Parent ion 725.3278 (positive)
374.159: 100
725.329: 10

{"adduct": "[2M+Na]+", "formula": "C19H21N5O2", "precursor_ion": "C38H42N10NaO4+", "fragments": "374.159 C19H21N5NaO2+", "instrument": "Bruker timsTOF Pro 2", "collision_energy": "stepped 20/40/60 eV", "ccs": "267.9"}
